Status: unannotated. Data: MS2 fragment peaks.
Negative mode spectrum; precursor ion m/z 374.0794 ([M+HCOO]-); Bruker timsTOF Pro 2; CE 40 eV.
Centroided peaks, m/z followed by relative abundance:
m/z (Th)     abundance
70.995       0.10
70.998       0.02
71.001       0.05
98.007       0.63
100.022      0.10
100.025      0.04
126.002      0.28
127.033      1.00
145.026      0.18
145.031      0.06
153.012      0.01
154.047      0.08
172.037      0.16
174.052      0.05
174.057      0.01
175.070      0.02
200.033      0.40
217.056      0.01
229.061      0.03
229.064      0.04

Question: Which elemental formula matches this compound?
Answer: C14H14F3N3OS
Question: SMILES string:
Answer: Cc1ncsc1CNC(=O)NCc1cccc(C(F)(F)F)c1
